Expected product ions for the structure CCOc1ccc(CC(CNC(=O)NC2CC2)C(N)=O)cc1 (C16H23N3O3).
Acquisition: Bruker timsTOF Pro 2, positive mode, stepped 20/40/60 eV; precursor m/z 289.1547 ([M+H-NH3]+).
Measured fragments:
m/z | intensidad
---: | ---:
77.038 | 17
79.054 | 9
103.055 | 5
105.070 | 23
107.049 | 100
115.055 | 4
133.065 | 28
135.081 | 62
161.060 | 10
161.097 | 5
177.092 | 61
189.092 | 47
206.118 | 13
232.097 | 8
261.159 | 3
289.156 | 7
